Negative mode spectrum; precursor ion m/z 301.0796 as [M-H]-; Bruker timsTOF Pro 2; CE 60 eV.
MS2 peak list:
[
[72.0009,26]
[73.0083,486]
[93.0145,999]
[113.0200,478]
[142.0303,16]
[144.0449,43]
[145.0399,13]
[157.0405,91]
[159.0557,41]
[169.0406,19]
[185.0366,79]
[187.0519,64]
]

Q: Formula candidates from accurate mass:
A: C16H12F2N2O2 (+0.6 ppm), C11H24ClO3PS (-1.2 ppm), C11H13ClF2N6 (+3.5 ppm), C12H19N2O3PS (+4.9 ppm); 55 CHNOPSFCl formulas within 10 ppm
Q: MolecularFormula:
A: C16H12F2N2O2
Q: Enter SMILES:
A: c1c(NC(=O)c2ccc(F)c(F)c2)ccc2c1NC(=O)CC2
